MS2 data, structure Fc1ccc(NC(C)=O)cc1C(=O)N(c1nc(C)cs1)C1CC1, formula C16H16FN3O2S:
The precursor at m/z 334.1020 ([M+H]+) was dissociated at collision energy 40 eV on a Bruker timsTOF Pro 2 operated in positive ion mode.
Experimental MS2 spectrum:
83.030:5 110.041:13 111.025:10 124.056:2 138.036:8 139.020:5 152.051:10 180.046:100
